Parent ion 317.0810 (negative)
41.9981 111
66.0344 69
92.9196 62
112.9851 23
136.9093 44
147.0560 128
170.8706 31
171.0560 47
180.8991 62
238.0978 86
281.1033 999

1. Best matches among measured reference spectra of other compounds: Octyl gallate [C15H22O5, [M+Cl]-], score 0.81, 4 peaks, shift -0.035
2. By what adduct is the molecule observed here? [M+Cl]-
3. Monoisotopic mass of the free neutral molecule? 282.1117
4. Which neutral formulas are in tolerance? C15H14N4O2 (-0.3 ppm), C11H19FO7 (+0.4 ppm), C12H18ClF3N2 (+1.9 ppm), C12H23FO2S2 (-2.7 ppm); 14 CHNOPSFCl formulas within 5 ppm
5. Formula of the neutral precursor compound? C15H14N4O2
6. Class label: Organoheterocyclic compounds > Indoles and derivatives > Indolines
7. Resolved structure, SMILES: CC(=C1C(=O)Nc2ccc(NC(N)=O)cc21)c1ccc[nH]1
8. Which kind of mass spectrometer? Orbitrap ID-X
9. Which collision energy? stepped or merged NCE 15/20/60
